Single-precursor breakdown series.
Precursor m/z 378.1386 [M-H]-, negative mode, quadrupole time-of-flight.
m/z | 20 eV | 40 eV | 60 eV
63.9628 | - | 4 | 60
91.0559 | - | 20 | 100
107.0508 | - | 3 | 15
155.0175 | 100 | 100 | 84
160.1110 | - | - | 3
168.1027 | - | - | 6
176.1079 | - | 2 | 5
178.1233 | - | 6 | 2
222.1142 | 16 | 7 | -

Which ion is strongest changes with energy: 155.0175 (C7H7O2S-) at the low end, 91.0559 (C7H7-) at the high end.
Fragments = 222.1142 C12H16NO3-; 155.0175 C7H7O2S-; 107.0508 C7H7O-; 91.0559 C7H7-; 63.9628 O2S-
Formula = C19H25NO5S
Smiles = C1CCC2C(C1)CC(C(=O)O)N2C(=O)CCS(=O)(=O)c1ccc(C)cc1
Name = 1-[3-(4-methylbenzenesulfonyl)propanoyl]-octahydro-1H-indole-2-carboxylic acid
